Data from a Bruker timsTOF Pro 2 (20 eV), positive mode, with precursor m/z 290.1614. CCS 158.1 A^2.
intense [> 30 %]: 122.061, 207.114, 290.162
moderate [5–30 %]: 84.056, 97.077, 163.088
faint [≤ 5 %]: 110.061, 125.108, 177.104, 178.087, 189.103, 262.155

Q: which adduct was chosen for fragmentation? [M+H]+
Molecular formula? C14H19N5O2
Substructures: methoxy; secondary amine; pyridine
Title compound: (2R,3S)-2-(6-methoxypyridin-3-yl)-N-[(1-methyl-1H-1,2,3-triazol-5-yl)methyl]oxolan-3-amine
Enter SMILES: COc1ccc(C2OCCC2NCc2cnnn2C)cn1
